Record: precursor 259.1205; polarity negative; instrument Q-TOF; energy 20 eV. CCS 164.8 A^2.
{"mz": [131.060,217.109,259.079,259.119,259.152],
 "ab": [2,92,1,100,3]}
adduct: [M-H]-
neutral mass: 260.1273
candidate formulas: C13H16N4O2 (+1.7 ppm), C8H16F4N4O (+6.7 ppm), C7H18F2N4O4 (-7.1 ppm); 11 CHNOPSFCl formulas within 10 ppm
formula: C13H16N4O2
fragments: 217.109 C11H13N4O-
rdbe: 8
smiles: CC(=O)NC(C)(C)c1noc(-c2ccc(C)nc2)n1
